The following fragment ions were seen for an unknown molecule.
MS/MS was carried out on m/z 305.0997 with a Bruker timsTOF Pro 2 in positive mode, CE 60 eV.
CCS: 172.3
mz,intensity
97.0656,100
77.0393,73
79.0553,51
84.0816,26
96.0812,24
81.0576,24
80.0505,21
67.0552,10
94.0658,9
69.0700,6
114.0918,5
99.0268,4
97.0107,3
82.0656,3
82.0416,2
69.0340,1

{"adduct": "[M+H]+", "formula": "C12H20N2O3S2", "name": "N-[4-(aminomethyl)oxan-4-yl]-4,5-dimethylthiophene-2-sulfonamide", "smiles": "Cc1cc(S(=O)(=O)NC2(CN)CCOCC2)sc1C"}
